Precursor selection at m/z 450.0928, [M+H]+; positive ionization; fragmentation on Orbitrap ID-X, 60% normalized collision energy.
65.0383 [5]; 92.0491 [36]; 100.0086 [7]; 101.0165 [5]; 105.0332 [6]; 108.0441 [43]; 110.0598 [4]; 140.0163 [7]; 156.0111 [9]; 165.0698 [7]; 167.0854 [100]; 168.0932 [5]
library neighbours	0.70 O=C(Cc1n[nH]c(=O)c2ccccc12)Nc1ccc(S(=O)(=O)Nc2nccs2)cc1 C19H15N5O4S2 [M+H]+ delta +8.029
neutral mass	449.0868
candidate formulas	C23H19N3O3S2 (-2.8 ppm), C12H16ClF4N7O5 (+3.9 ppm), C18H17ClFN7O2S (+4.1 ppm), C11H16F4N7O6P (+4.3 ppm), C17H25Cl2N5OS2 (-5.0 ppm); 156 CHNOPSFCl formulas within 5 ppm
formula	C23H19N3O3S2
fragments	167.0854 C13H11+; 156.0111 C6H6NO2S+; 140.0163 C6H6NOS+; 100.0086 C3H4N2S+; 92.0491 C6H6N+
groups	amide; sulfonamide; benzene ring; thiazole
smiles	O=C(Nc1ccc(S(=O)(=O)Nc2nccs2)cc1)C(c1ccccc1)c1ccccc1
